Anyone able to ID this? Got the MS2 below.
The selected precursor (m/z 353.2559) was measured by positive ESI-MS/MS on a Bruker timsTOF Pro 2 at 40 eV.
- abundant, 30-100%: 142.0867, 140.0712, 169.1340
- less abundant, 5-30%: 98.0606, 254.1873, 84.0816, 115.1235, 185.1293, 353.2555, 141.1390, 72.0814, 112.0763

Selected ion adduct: [M+H]+
What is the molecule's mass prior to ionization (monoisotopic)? 352.2474
Any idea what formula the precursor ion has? C18H33N4O3+
Key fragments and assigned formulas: 254.1873 C13H24N3O2+; 169.1340 C9H17N2O+; 142.0867 C7H12NO2+; 140.0712 C7H10NO2+; 98.0606 C5H8NO+
Suggest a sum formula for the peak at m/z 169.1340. C9H17N2O+
Loss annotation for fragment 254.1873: C5H9NO
Q: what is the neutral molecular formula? C18H32N4O3
Total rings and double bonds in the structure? 5
Identify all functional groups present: amide; lactam; alcohol; tertiary amine; pyrrolidine
Structure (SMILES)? N1(C(=O)CN2CCCN(CC(O)CN3CCCC3=O)CC2)CCCC1
